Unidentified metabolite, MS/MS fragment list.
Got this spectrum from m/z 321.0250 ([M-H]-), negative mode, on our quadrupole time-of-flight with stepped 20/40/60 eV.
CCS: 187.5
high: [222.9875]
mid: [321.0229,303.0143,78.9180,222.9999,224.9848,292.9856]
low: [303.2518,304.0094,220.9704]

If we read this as [M-H]-, the neutral should be 321.0250 + 1.0073 = 322.0323 Da.
Elemental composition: C14H15BrN2O2, +1.8 ppm, RDBE 8.
Annotated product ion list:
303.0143 C14H12BrN2O-, loss of water (H2O)
222.9875 C9H8BrN2-, loss of C5H6O2
78.9180 Br-, loss of C14H14N2O2; bromide
Product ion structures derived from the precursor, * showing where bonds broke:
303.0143 *C1(C(=O)NCc2cc3cc(Br)ccc3[nH]2)CCC1
222.9875 *NCc1cc2cc(Br)ccc2[nH]1
Hit: N-[(5-bromo-1H-indol-2-yl)methyl]-1-hydroxycyclobutane-1-carboxamide, C14H15BrN2O2, O=C(NCc1cc2cc(Br)ccc2[nH]1)C1(O)CCC1
